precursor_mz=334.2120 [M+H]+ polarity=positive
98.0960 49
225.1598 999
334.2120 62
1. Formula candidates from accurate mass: C16H29F2N3S (-0.9 ppm), C12H28N7O2P (+1.5 ppm), C18H27N3O3 (-1.6 ppm), C18H30ClF2N (+3.7 ppm), C15H28FN3O4 (-5.0 ppm); 9 CHNOPSFCl formulas within 5 ppm
2. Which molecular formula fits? C18H27N3O3
3. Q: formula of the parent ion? C18H28N3O3+
4. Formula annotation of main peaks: 225.1598 C12H21N2O2+; 98.0960 C6H12N+
5. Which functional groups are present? urea; pyridine; piperidine
6. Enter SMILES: Cc1cc(OCC2CCCN(C(=O)NC3CCOCC3)C2)ccn1
7. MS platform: Orbitrap ID-X
8. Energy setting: NCE 15%
